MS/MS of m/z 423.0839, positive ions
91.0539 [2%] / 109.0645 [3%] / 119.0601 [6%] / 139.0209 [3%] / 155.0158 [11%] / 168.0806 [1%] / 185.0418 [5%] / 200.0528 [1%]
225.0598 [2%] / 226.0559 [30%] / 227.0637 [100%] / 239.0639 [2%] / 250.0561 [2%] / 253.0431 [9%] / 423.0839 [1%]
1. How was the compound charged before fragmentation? [M+H]+
2. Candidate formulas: C22H18N2O3S2 (+1.8 ppm), C20H23O4PS2 (-2.2 ppm), C14H24Cl2O10 (+4.7 ppm); 149 CHNOPSFCl formulas within 5 ppm
3. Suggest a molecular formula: C22H18N2O3S2
4. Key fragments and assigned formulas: 253.0431 C14H9N2OS+; 227.0637 C13H11N2S+; 155.0158 C7H7O2S+; 139.0209 C7H7OS+
5. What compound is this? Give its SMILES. Cc1ccc(S(=O)(=O)CC(=O)Nc2nc(-c3ccc4ccccc4c3)cs2)cc1
6. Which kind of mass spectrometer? Orbitrap ID-X
7. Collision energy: NCE 45
